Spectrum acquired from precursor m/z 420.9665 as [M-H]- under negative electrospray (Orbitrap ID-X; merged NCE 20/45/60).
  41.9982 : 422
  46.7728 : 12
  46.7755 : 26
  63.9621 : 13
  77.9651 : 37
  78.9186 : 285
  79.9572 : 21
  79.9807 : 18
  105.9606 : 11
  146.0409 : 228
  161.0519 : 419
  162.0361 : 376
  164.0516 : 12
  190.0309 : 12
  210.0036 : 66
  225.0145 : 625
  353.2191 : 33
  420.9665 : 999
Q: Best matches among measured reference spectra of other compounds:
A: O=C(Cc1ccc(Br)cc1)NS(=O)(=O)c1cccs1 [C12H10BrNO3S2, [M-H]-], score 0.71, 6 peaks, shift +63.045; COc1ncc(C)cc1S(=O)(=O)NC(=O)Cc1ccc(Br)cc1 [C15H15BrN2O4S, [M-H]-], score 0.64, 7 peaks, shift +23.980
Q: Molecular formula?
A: C17H12BrFN2O3S
Q: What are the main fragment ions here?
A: 225.0145 C9H6FN2O2S-; 78.9186 Br-; 41.9982 CNO-
Q: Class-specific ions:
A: 78.9186 = bromide, 41.9982 = cyanate
Q: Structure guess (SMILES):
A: O=C(Cc1ccc(Br)cc1)NS(=O)(=O)c1ccc(F)c2ncccc12
